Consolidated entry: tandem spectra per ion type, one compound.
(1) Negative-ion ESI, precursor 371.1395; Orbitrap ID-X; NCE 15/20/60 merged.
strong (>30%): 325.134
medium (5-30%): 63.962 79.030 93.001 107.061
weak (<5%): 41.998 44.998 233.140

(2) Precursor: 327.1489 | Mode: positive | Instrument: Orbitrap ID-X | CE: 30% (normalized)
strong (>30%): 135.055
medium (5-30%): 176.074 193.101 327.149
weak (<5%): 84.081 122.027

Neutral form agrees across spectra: 326.1413 from 371.1395 as [M+HCOO]-, 326.1416 from 327.1489 as [M+H]+.
Formula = C14H22N4O3S
Fragments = from the [M+H]+ precursor, 193.101 C7H17N2O2S+, 176.074 C7H14NO2S+, 135.055 C7H7N2O+, 122.027 C3H8NO2S+, 84.081 C5H10N+
Smiles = CCc1ncncc1C(=O)NC1CCN(S(=O)(=O)CC)CC1
